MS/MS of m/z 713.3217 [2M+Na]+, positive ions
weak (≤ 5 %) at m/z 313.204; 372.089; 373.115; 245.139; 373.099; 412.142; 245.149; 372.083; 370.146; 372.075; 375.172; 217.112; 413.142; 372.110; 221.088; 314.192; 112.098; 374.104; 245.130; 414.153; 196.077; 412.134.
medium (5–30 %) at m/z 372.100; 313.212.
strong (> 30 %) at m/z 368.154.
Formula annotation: C19H21F2N3O
Suggested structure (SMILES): FC(F)n1ccnc1CC(NC(=O)CC1C=CCC1)c1ccccc1
MS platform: Bruker timsTOF Pro 2
Which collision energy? 20/40/60 eV combined
CCS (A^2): 265.0
